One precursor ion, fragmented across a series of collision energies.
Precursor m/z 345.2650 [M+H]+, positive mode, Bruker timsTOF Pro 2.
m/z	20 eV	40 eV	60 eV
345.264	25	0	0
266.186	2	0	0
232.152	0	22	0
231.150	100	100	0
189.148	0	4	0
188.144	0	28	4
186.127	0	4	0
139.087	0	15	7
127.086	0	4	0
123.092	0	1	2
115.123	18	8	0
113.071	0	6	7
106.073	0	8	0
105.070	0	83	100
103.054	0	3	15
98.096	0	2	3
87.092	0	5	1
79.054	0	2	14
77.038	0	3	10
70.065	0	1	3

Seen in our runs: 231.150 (C14H19N2O+) tops the low-energy scan, 105.070 (C8H9+) tops the high-energy scan.
FRAGMENTS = 231.150 C14H19N2O+, 188.144 C13H18N+, 139.087 C7H11N2O+, 115.123 C6H15N2+, 105.070 C8H9+, 103.054 C8H7+, 79.054 C6H7+, 77.038 C6H5+
FORMULA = C20H32N4O
SMILES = CN(C)C1CCN(C(=O)NC2CCN(CCc3ccccc3)CC2)C1
